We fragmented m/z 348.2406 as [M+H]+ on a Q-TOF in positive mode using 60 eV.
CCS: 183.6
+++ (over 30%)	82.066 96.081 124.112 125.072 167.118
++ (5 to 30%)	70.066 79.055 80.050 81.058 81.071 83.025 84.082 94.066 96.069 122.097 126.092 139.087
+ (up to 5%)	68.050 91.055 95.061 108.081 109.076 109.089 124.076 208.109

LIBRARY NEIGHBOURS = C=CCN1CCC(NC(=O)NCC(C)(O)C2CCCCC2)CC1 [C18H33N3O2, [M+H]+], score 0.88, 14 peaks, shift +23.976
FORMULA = C18H29N5O2
FRAGMENTS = 167.118 C9H15N2O+, 125.072 C6H9N2O+, 124.112 C8H14N+, 122.097 C8H12N+, 96.081 C6H10N+, 82.066 C5H8N+, 81.071 C6H9+, 80.050 C5H6N+
DIAGNOSTIC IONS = 84.082 = tetrahydropyridinium (piperidine type)
GROUPS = tertiary amine; urea; piperidine
SMILES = C=CCN1CCC(NC(=O)N2CCCC(Cc3nc(C)no3)C2)CC1
